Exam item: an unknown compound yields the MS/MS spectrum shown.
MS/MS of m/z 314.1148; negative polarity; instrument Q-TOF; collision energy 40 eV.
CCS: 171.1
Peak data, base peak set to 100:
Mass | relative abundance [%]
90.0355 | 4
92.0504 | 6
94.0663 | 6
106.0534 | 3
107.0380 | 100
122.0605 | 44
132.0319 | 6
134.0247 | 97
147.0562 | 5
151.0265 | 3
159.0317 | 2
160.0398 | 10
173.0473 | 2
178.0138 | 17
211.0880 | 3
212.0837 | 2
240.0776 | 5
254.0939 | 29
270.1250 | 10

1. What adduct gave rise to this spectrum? [M-H]-
2. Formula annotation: C16H17N3O4
3. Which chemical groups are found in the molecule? carboxylic acid; amide; methoxy; benzene ring; pyrazole
4. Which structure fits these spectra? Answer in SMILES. COc1cc(NC(=O)C2CC2c2cnn(C)c2)ccc1C(=O)O
